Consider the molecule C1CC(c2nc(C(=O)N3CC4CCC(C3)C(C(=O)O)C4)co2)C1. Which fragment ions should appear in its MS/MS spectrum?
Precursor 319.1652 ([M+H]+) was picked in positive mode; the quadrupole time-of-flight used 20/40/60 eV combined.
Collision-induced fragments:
67.055=7% (C5H7+);89.039=9% (C7H5+);90.046=3% (C7H6+);94.065=6% (C6H8N+);95.061=4% (C5H7N2+);107.086=2% (C8H11+);122.024=6% (C6H4NO2+);122.061=7% (C7H8NO+);125.016=100%;127.013=13%;150.056=93% (C8H8NO2+);152.108=3% (C9H14NO+);193.098=3% (C10H13N2O2+);219.069=3%;244.134=2% (C15H18NO2+);273.160=17% (C16H21N2O2+);276.090=3%;301.155=55% (C17H21N2O3+);319.166=60% (C17H23N2O4+)
